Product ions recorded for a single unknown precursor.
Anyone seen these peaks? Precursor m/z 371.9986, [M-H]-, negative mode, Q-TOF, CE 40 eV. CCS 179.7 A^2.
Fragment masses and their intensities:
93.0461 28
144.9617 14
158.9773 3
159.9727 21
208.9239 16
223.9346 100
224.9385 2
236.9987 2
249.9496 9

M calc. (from [M-H]-): 371.9986 + 1.0073 = 373.0059 Da
Accurate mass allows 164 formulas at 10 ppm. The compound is C14H13Cl2N3O3S (+1.1 ppm, 9 rings plus double bonds).
Explaining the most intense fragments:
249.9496 C8H6Cl2NO2S-, loss of C6H6N2O
223.9346 C6H4Cl2NO2S-, loss of C8H8N2O
208.9239 C6H3Cl2O2S-, loss of C8H9N3O
144.9617 C6H3Cl2-, loss of C8H9N3O3S
93.0461 C5H5N2-, loss of C9H7Cl2NO3S
Interpreted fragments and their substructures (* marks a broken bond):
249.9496 *C(C)NS(=O)(=O)c1ccc(Cl)c(Cl)c1
223.9346 *NS(=O)(=O)c1ccc(Cl)c(Cl)c1
208.9239 *S(=O)(=O)c1ccc(Cl)c(Cl)c1
144.9617 *c1ccc(Cl)c(Cl)c1
These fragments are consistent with 2-(3,4-dichlorobenzenesulfonamido)-N-(pyridin-3-yl)propanamide, C14H13Cl2N3O3S (CC(NS(=O)(=O)c1ccc(Cl)c(Cl)c1)C(=O)Nc1cccnc1).
